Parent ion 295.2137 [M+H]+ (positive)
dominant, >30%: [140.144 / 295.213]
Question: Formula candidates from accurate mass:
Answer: C13H31N2O3P (-2.7 ppm), C15H26N4O2 (+2.9 ppm), C10H27ClN8 (+5.8 ppm), C12H30N4O2S (-8.6 ppm), C10H24F2N8 (-9.4 ppm); 10 CHNOPSFCl formulas within 10 ppm
Question: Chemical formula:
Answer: C15H26N4O2
Question: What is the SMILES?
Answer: N(C(=O)C(C(C)C)N1CCCCC1)C(C)c1nc(C)no1
Question: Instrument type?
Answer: Bruker timsTOF Pro 2
Question: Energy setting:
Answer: 20 eV
Question: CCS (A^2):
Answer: 172.5
